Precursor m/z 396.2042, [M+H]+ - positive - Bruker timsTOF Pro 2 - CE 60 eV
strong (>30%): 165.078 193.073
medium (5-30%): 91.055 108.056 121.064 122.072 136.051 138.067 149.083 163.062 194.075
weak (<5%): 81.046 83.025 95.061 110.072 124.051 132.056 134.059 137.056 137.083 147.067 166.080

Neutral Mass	395.1957
Precursor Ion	C21H26N5O3+
Formula	C21H25N5O3
Smiles	Cn1cnc2c1c(=O)n(CC(=O)NCC1(c3ccccc3)CCCC1)c(=O)n2C
